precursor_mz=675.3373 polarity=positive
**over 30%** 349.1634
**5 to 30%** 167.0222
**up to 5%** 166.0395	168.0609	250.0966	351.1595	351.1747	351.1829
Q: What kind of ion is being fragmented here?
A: [2M+Na]+
Q: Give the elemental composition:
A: C18H22N4O2
Q: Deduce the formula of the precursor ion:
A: C36H44N8NaO4+
Q: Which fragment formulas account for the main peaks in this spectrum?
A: 349.1634 C18H22N4NaO2+, 167.0222 C8H4N2NaO+
Q: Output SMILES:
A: O=C(NC1(C(=O)NCC2CC2)CCCC1)c1cccc2cn[nH]c12
Q: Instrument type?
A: Bruker timsTOF Pro 2
Q: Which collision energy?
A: 60 eV
Q: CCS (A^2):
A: 252.3
